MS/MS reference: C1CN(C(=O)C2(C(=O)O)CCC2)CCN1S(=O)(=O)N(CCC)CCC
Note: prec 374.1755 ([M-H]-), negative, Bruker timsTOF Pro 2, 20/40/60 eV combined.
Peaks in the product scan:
INTENSE, >30%: 330.185. MODERATE, 5-30%: 96.044, 124.076, 248.141. FAINT, <5%: 96.048, 97.064, 137.038, 179.086, 248.149.
Collision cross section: 206.8
